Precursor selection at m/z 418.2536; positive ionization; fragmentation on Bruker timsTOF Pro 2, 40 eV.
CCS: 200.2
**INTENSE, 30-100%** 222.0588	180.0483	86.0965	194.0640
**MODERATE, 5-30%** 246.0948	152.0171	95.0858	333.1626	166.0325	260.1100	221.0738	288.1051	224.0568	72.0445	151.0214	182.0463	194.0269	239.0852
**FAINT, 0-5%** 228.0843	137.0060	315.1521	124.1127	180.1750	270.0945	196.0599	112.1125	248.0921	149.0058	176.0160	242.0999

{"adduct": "[M+H]+", "neutral_mass": "417.2450", "formula": "C23H35N3O2S", "name": "2-{[(dimethylcarbamoyl)methyl]sulfanyl}-N-{[1-(piperidin-1-yl)cyclohexyl]methyl}benzamide", "smiles": "CN(C)C(=O)CSc1ccccc1C(=O)NCC1(N2CCCCC2)CCCCC1"}
